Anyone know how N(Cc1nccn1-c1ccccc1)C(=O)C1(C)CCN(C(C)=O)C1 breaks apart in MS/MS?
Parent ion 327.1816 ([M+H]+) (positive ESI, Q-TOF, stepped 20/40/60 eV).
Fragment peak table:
84.0808 401
103.0543 67
104.0511 27
116.0498 31
117.0573 21
126.0916 21
130.0654 134
145.0764 56
156.0686 125
157.0766 831
327.1818 999
